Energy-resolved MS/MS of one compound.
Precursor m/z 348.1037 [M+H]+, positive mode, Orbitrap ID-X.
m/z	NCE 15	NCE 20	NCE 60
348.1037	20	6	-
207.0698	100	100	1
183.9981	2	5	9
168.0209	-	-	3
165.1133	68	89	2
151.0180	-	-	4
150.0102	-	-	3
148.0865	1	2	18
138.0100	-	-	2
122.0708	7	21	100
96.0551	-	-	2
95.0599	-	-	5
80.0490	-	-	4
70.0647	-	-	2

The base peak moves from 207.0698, C9H11N4S+, at the lowest energy to 122.0708, C6H8N3+, at the highest.
Fragment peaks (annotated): 207.0698 C9H11N4S+, 165.1133 C8H13N4+, 148.0865 C8H10N3+, 122.0708 C6H8N3+. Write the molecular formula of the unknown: C16H18ClN5S. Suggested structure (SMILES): Cc1cc(Cl)ccc1NC(=S)N1CCN(c2ncccn2)CC1. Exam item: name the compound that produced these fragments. N-(4-chloro-2-methylphenyl)-4-(2-pyrimidinyl)-1-piperazinecarbothioamide.
